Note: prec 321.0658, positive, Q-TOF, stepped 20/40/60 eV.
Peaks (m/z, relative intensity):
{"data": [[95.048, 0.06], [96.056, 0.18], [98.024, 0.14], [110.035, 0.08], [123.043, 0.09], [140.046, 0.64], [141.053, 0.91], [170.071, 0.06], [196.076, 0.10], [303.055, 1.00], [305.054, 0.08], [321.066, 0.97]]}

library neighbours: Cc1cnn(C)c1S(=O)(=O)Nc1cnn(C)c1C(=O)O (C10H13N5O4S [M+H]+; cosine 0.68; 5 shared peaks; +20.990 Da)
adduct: [M+H]+
formula: C13H12N4O4S
fragments: 303.055 C13H11N4O3S+; 140.046 C5H6N3O2+; 110.035 C4H4N3O+; 96.056 C4H6N3+
rdbe: 10
smiles: N#Cc1c(C)cccc1S(=O)(=O)Nc1cc(C(=O)O)n(C)n1
